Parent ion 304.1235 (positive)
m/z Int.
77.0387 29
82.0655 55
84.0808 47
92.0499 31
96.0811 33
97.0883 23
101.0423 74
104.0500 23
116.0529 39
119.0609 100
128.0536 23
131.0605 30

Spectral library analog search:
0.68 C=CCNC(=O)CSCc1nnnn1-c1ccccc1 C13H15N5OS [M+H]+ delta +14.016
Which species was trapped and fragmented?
[M+H]+
Which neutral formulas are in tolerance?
C8H16F3N5O4 (+2.6 ppm), C14H17N5OS (+2.8 ppm), C19H14FN3 (-3.1 ppm), C9H23FN3O3PS (-6.4 ppm), C11H23F2NO2S2 (+7.9 ppm); 34 CHNOPSFCl formulas within 10 ppm
Based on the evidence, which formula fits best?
C14H17N5OS
Hallmark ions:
77.0387 = phenyl
Which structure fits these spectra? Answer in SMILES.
O=C1NCCCCC1SCc1nnnn1-c1ccccc1
Instrument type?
Bruker timsTOF Pro 2
Energy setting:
60 eV
CCS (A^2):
168.5
